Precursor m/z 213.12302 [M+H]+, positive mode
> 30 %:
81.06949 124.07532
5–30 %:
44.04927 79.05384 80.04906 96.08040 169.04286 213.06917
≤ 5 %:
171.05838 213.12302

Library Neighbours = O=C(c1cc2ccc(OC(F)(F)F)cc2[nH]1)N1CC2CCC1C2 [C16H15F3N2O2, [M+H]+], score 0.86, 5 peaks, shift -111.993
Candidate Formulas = C8H18F2N2S (-0.6 ppm), C10H16N2O3 (-1.6 ppm), C5H17ClN6O (+2.4 ppm)
Formula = C10H16N2O3
Fragments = 124.07532 C7H10NO+; 81.06949 C6H9+; 80.04906 C5H6N+
Rdbe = 4
Instrument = Orbitrap ID-X
Collision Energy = 30% (normalized)
